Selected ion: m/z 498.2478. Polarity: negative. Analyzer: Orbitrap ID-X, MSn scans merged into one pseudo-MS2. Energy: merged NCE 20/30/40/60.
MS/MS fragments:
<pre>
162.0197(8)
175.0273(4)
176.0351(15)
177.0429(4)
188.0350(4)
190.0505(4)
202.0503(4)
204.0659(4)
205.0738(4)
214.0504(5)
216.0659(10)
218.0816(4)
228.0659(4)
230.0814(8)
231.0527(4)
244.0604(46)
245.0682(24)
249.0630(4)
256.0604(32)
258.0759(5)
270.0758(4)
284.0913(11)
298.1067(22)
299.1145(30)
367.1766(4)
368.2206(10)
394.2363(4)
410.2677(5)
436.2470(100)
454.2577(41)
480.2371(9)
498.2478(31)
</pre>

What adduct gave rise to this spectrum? [M-H]-
Monoisotopic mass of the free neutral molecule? 499.2570
Q: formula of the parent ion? C28H36NO7-
Peak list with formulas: 454.2577 C27H36NO5-; 436.2470 C27H34NO4-; 298.1067 C17H16NO4-; 256.0604 C14H10NO4-; 244.0604 C13H10NO4-
Identify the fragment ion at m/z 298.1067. C17H16NO4-
Which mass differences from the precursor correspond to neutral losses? CO2 (carbon dioxide) to 454.2577
Formula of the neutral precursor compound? C28H37NO7
Total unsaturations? 11
What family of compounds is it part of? Carboxylic acids and derivatives / Amino acids, peptides, and analogues
Identify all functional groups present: carboxylic acid; lactam; phenol; benzene ring; prenyl
Best-matching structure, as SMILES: CC(C)=CCCC(C)=CCCC(C)=CCc1c(O)cc2c(c1O)CN(C(CCC(=O)O)C(=O)O)C2=O
